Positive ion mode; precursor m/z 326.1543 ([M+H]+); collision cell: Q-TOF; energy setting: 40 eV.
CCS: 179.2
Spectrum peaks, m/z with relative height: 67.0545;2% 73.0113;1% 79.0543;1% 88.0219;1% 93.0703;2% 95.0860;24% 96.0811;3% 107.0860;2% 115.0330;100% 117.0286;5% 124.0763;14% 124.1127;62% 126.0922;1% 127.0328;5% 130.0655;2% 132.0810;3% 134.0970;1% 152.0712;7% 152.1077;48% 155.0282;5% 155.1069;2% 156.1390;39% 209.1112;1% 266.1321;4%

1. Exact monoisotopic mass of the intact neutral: 325.1460
2. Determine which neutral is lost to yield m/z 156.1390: C6H6N2O2S
3. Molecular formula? C15H23N3O3S
4. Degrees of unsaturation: 6
5. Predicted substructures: ester; amide; methoxy; secondary amine; thiazole
6. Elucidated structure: COC(=O)C1(NCC(=O)Nc2nc(C)cs2)CCC(C)CC1
